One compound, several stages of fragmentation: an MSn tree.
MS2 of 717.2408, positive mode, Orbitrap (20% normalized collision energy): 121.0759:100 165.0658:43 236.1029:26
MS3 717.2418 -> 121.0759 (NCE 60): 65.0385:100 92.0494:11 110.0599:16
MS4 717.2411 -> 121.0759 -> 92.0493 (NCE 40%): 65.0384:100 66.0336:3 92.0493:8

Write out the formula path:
C35H35F2N8O5S+ -(C28H26F2N6O5S)-> C7H9N2+ -(CH3N)-> C6H6N+
ADDUCT: [M]+
FORMULA: C35H35F2N8O5S+
CLASS: Organic acids and derivatives > Carboxylic acids and derivatives > Amino acids, peptides, and analogues
NAME: Isavuconazonium
SMILES: CNCC(=O)OCc1cccnc1N(C)C(=O)OC(C)[n+]1cnn(CC(O)(c2cc(F)ccc2F)C(C)c2nc(-c3ccc(C#N)cc3)cs2)c1
